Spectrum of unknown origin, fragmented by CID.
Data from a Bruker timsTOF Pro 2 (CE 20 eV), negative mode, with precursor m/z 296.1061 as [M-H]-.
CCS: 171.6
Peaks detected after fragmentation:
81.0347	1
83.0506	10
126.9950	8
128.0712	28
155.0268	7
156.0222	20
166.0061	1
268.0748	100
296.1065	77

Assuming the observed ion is [M-H]-, M is 296.1061 + 1.0073 = 297.1134 Da.
Taking C15H20ClNO3 from the 30 candidates at 10 ppm (+0.7 ppm error, RDBE 6).
Peak-by-peak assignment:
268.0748 C13H15ClNO3-, loss of ethylene (C2H4)
156.0222 C7H7ClNO-, loss of C8H12O2
155.0268 C8H8ClO-, loss of C7H11NO2
128.0712 C6H10NO2-, loss of C9H9ClO
126.9950 C6H4ClO-, loss of C9H15NO2
83.0506 C5H7O-, loss of C10H12ClNO2
The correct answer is N-[(4-chloro-2-ethoxyphenyl)methyl]-1-hydroxycyclopentane-1-carboxamide, C15H20ClNO3, SMILES OC1(C(=O)NCc2ccc(Cl)cc2OCC)CCCC1.
